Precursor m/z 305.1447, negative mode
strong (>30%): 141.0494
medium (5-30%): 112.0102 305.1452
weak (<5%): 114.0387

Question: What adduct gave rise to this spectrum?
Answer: [M-H]-
Question: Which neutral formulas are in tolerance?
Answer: C15H22N4OS (+1.8 ppm), C20H19FN2 (-4.1 ppm), C10H22F4N4S (+6.0 ppm), C16H23N2O2P (+7.4 ppm), C9H22ClF3N6 (-8.8 ppm); 25 CHNOPSFCl formulas within 10 ppm
Question: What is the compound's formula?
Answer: C15H22N4OS
Question: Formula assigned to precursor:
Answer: C15H21N4OS-
Question: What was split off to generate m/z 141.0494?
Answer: C9H12N2O
Question: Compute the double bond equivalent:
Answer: 7
Question: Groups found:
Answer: nitrile; urea; thiazole
Question: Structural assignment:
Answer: CCc1nc(NC(=O)NCC2CCC(C#N)CC2)sc1C
Question: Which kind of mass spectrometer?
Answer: Bruker timsTOF Pro 2
Question: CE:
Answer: stepped 20/40/60 eV
Question: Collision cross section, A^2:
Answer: 194.2
